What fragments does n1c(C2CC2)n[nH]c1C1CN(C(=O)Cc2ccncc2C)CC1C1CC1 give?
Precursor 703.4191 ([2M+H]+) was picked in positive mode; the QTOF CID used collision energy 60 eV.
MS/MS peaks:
strong (>30%): 219.1597 [C12H19N4+]
medium (5-30%): 134.0619 [C8H8NO+] 190.1358 [C11H16N3+]
Collision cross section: 277.9
